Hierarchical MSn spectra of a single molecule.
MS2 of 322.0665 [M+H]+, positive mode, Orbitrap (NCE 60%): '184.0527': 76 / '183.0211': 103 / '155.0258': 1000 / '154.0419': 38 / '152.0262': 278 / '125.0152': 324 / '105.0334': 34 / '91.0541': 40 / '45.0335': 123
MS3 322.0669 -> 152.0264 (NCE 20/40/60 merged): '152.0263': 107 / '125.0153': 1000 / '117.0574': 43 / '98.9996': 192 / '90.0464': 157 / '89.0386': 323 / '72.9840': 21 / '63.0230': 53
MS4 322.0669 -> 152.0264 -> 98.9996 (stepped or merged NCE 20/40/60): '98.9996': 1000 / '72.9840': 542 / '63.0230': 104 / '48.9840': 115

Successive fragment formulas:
C16H17ClNO2S+ -(C8H10O2S)-> C8H7ClN+ -(C3H3N)-> C5H4Cl+
Question: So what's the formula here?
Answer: C16H16ClNO2S
Question: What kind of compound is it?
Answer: Organic acids and derivatives > Carboxylic acids and derivatives > Amino acids, peptides, and analogues
Question: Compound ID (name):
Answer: clopidogrel
Question: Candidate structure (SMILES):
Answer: COC(=O)C(c1ccccc1Cl)N1CCc2sccc2C1
